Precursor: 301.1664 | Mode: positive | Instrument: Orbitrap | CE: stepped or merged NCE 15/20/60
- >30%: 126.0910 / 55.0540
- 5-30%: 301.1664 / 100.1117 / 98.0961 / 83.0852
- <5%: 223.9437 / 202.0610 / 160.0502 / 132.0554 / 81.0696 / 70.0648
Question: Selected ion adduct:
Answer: [M+H]+
Question: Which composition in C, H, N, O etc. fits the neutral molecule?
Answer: C16H20N4O2
Question: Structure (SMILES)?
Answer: Cc1nc(-c2ccccc2NC(=O)N2CCCCCC2)no1
